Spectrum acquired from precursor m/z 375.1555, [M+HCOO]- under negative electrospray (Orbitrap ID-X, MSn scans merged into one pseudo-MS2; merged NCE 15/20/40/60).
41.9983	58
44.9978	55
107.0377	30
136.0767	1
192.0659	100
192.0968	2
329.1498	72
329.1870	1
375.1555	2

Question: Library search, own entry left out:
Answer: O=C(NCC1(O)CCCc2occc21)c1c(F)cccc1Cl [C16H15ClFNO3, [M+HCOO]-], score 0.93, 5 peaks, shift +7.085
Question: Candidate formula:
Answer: C18H22N2O4
Question: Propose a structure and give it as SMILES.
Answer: CCOc1ccc(NC(=O)NCC2(O)CCCc3occc32)cc1
